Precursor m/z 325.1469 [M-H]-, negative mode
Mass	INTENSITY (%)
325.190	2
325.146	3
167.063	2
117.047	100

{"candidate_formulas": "C18H19FN4O (-0.3 ppm), C14H28Cl2N2O2 (+4.3 ppm), C16H24FN2O2P (-5.4 ppm), C13H25F2N2O3P (-8.9 ppm); 40 CHNOPSFCl formulas within 10 ppm", "formula": "C18H19FN4O", "rdbe": "11", "groups": "urea; benzene ring; imidazole; aryl fluoride", "smiles": "O=C(NCCCn1cnc2ccccc21)NCc1ccc(F)cc1", "instrument": "Bruker timsTOF Pro 2", "collision_energy": "20/40/60 eV combined", "ccs": "182.5"}
